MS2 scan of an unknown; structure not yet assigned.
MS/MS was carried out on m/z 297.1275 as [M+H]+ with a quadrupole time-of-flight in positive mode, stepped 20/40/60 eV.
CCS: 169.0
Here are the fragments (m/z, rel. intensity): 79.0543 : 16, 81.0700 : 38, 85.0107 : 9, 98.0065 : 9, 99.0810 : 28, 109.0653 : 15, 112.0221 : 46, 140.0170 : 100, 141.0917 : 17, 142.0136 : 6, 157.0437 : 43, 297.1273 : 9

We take [M+H]+, so the intact neutral weighs 297.1275 - 1.0073 = 296.1202 Da.
Filtering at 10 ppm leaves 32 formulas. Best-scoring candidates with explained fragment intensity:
C11H21FN2O4S -1.3 ppm, 68%
C14H20N2O3S +2.6 ppm, 98%
C8H21N6O2PS +6.1 ppm, 98%
C9H18F2N6OS -9.7 ppm, 95%
Parsimony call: C14H20N2O3S (+2.6 ppm, RDBE 6) beats C8H21N6O2PS, which covers the fragments equally but needs more heteroatom kinds.
Diagnostic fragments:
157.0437 C6H9N2OS+, loss of C8H12O2
141.0917 C8H13O2+, loss of C6H8N2OS
140.0170 C6H6NOS+, loss of C8H15NO2
112.0221 C5H6NS+, loss of C9H15NO3
109.0653 C7H9O+, loss of C7H12N2O2S
99.0810 C6H11O+, loss of C8H10N2O2S
98.0065 C4H4NS+, loss of C10H17NO3
81.0700 C6H9+, loss of C8H12N2O3S
79.0543 C6H7+, loss of C8H14N2O3S
Parts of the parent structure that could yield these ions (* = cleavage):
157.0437 *NC(=O)CCc1cscn1
141.0917 *C(C)(CC(=O)OC)C1CC1
140.0170 *C(=O)CCc1cscn1
112.0221 *CCc1cscn1
Confirmed: COC(=O)CC(C)(NC(=O)CCc1cscn1)C1CC1 (C14H20N2O3S).
